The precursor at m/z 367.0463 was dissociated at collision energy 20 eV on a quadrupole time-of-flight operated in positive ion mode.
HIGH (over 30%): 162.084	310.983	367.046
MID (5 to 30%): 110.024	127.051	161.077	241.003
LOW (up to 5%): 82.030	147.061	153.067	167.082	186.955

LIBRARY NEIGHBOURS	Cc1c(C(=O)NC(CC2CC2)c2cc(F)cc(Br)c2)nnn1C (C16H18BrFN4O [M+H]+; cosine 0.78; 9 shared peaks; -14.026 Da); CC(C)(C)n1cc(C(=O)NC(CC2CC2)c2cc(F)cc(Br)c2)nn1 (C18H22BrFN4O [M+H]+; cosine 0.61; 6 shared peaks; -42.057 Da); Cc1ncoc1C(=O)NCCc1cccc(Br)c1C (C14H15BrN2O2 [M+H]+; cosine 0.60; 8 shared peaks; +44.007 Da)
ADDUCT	[M+H]+
NEUTRAL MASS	366.0379
FORMULA	C16H16BrFN2O2
PRECURSOR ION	C16H17BrFN2O2+
SMILES	Cc1cc(C(=O)NC(CC2CC2)c2cc(F)cc(Br)c2)on1
